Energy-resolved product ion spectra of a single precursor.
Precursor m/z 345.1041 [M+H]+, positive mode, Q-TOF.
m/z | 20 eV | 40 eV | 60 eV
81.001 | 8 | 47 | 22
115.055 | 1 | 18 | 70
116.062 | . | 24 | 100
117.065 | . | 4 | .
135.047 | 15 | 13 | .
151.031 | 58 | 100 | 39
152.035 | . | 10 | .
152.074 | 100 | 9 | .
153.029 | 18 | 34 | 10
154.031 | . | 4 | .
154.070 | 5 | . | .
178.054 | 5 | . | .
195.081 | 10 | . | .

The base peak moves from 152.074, C5H14NO2S+, at the lowest energy to 116.062, C9H8+, at the highest.
Question: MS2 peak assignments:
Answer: 152.074 C5H14NO2S+; 151.031 C9H8Cl+; 135.047 C5H11O2S+; 116.062 C9H8+; 115.055 C9H7+; 81.001 CH5O2S+
Question: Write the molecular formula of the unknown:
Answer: C15H21ClN2O3S
Question: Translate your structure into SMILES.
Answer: CC(CCS(C)(=O)=O)NC(=O)NC1CCc2cc(Cl)ccc21
